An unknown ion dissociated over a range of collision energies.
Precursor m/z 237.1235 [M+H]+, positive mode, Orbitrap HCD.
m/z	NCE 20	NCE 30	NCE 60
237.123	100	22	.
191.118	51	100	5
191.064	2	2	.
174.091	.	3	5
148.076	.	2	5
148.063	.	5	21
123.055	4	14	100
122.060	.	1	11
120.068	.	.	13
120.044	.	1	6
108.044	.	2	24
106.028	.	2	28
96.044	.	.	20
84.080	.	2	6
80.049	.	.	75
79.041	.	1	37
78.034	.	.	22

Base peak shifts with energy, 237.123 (C12H17N2O3+) first, then 123.055 (C6H7N2O+) at the top of the ramp.
1. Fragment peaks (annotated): 191.118 C11H15N2O+; 148.063 C8H8N2O+; 123.055 C6H7N2O+; 122.060 C7H8NO+; 120.068 C7H8N2+; 108.044 C6H6NO+; 106.028 C6H4NO+; 96.044 C5H6NO+
2. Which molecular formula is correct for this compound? C12H16N2O3
3. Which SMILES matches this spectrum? CC(C)C(C)(NC(=O)c1cccnc1)C(=O)O
